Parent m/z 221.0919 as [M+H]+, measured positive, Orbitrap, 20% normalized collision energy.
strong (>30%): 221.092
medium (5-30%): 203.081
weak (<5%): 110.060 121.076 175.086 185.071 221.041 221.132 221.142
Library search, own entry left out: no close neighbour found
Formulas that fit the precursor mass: C9H14F2N2S (+0.2 ppm), C11H12N2O3 (-0.8 ppm), C6H13ClN6O (+3.1 ppm)
What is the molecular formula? C11H12N2O3
Label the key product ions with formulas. 203.081 C11H11N2O2+; 121.076 C7H9N2+; 110.060 C6H8NO+
Which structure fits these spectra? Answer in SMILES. O=C(O)C1CC(=O)N(Cc2ccccn2)C1
